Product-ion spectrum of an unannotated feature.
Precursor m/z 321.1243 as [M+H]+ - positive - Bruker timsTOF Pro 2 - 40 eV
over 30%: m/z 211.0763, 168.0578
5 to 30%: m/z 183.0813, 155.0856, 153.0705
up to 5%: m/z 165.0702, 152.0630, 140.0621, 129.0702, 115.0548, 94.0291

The [M+H]+ assignment implies a neutral mass of 321.1243 - 1.0073 = 320.1170 Da.
Taking C19H16N2O3 from the 59 candidates at 10 ppm (+2.9 ppm error, RDBE 13).
Working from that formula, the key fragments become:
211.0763 C14H11O2+, loss of C5H6N2O
183.0813 C13H11O+, loss of C6H6N2O2
168.0578 C12H8O+, loss of C7H9N2O2
155.0856 C12H11+, loss of C7H6N2O3
153.0705 C12H9+, loss of C7H8N2O3
152.0630 C12H8+, loss of C7H9N2O3
140.0621 C11H8+, loss of C8H9N2O3
Substructures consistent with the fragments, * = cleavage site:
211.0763 *C(=O)c1ccc(OC)c(-c2ccccc2)c1
183.0813 *c1ccc(OC)c(-c2ccccc2)c1
168.0578 *Oc1ccc(*)cc1-c1ccccc1
155.0856 *c1ccc(*)c(-c2ccccc2)c1
Which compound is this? N-(3-hydroxypyridin-2-yl)-6-methoxy-[1,1'-biphenyl]-3-carboxamide, C19H16N2O3, SMILES COc1ccc(C(=O)Nc2ncccc2O)cc1-c1ccccc1.
